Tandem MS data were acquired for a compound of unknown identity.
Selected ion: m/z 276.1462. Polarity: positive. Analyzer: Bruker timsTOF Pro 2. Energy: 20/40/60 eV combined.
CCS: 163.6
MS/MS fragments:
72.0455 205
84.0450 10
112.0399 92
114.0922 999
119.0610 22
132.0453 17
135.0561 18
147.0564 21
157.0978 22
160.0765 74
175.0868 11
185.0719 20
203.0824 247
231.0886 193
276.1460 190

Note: [M+H]+ assumed; M = 276.1462 - 1.0073 = 275.1389 Da.
With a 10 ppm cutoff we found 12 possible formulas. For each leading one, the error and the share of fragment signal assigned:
C10H18FN5O3 -1.6 ppm, 92%
C13H17N5O2 +2.5 ppm, 100%
C8H17F4N5O +7.3 ppm, 90%
Note: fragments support C13H17N5O2 best. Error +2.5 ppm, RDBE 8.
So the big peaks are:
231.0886 C11H11N4O2+, loss of dimethylamine or ethylamine (C2H7N)
114.0922 C6H12NO+, loss of C7H6N4O
72.0455 C3H6NO+, loss of C10H12N4O
Portions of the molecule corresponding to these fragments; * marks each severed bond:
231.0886 *C(=O)CCCn1nnn(-c2ccccc2)c1=O
114.0922 *CCCC(=O)N(C)C
72.0455 *C(=O)N(C)C
Everything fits C(CCC(=O)N(C)C)n1nnn(-c2ccccc2)c1=O, a C13H17N5O2 molecule.
